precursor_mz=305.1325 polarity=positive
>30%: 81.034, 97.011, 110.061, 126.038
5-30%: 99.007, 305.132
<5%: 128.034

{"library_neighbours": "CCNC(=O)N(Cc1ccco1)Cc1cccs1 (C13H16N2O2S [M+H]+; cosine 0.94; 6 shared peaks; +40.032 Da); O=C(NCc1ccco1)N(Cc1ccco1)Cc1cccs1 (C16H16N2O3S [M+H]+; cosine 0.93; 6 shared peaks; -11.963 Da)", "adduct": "[M+H]+", "formula": "C16H20N2O2S", "smiles": "O=C(NC1CCCC1)N(Cc1ccco1)Cc1cccs1", "name": "3-cyclopentyl-1-[(furan-2-yl)methyl]-1-[(thiophen-2-yl)methyl]urea", "instrument": "Bruker timsTOF Pro 2", "collision_energy": "20 eV", "ccs": "167.3"}
